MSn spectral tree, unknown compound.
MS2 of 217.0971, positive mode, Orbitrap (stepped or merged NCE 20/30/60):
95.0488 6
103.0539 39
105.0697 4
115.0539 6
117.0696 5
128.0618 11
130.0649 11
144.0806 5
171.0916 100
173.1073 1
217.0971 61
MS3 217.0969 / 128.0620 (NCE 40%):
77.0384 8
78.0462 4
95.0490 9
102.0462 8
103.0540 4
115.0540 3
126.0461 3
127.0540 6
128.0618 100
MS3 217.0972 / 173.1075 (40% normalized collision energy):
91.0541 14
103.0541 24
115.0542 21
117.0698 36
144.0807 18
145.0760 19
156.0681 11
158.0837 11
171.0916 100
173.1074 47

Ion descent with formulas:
C12H13N2O2+, minus CO2 gives C11H13N2+
1. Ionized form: [M+H]+
2. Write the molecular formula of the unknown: C12H12N2O2
3. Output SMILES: c1cccc(-c2cn(CC(=O)O)nc2C)c1
